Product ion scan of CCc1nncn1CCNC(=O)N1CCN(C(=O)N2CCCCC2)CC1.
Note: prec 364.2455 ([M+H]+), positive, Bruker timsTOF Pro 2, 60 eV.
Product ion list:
{69.071, 511} [C5H9+]|{70.030, 122} [C3H4NO+]|{70.066, 77} [C4H8N+]|{84.082, 134} [C5H10N+]|{86.061, 70} [C4H8NO+]|{97.040, 70} [C4H5N2O+]|{112.076, 1000} [C6H10NO+]|{113.073, 204}|{138.067, 30} [C6H8N3O+]|{139.051, 30} [C6H7N2O2+]|{139.088, 22} [C7H11N2O+]|{140.082, 21} [C6H10N3O+]|{156.114, 69} [C7H14N3O+]|{167.094, 24} [C7H11N4O+]|{181.134, 81} [C10H17N2O+]|{182.093, 353} [C8H12N3O2+]
